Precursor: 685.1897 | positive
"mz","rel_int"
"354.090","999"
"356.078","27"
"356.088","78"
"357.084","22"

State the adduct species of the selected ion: [2M+Na]+
Molecular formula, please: C16H17N3O3S
MS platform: Bruker timsTOF Pro 2
Collision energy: 40 eV
CCS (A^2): 265.9
